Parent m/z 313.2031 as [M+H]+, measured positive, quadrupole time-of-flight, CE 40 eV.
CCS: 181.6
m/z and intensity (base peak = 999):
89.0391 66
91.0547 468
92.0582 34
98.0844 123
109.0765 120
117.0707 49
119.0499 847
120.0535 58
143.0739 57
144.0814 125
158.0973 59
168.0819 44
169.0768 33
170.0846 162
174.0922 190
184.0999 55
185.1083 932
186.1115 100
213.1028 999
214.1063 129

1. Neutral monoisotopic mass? 312.1950
2. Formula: C18H24N4O
3. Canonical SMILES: Cc1cc(C)n(Cc2cccc(C(=O)N3CCNC(C)C3)c2)n1
4. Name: 1-{3-[(3,5-dimethyl-1H-pyrazol-1-yl)methyl]benzoyl}-3-methylpiperazine
